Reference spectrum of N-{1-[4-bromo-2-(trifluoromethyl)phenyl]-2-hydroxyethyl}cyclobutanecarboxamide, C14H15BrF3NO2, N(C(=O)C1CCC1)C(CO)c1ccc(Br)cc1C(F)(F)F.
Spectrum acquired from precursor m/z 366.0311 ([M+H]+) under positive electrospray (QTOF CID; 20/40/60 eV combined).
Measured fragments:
mz;RA;annotation
83.050;15;C5H7O+
147.048;4;
148.056;33;
166.048;4;
167.054;40;
225.966;29;
245.972;9;C9H7BrF2N+
265.979;97;C9H8BrF3N+
348.021;100;C14H14BrF3NO+
